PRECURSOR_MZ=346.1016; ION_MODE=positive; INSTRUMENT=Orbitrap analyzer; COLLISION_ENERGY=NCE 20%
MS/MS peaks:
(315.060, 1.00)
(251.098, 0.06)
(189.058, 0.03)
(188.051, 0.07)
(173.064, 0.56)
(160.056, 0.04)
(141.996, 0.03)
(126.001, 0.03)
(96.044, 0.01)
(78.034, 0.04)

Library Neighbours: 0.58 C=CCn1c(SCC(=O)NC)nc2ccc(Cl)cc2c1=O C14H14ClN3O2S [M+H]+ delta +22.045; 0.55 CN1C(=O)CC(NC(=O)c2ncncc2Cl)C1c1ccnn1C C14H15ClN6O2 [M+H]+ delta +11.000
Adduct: [M+H]+
Formula: C17H16FN3O2S
Fragments: 315.060 C16H12FN2O2S+; 160.056 C10H7FN+; 78.034 C5H4N+
Smiles: CNCc1cc(-c2ccccc2F)n(S(=O)(=O)c2cccnc2)c1
Name: Vonoprazan
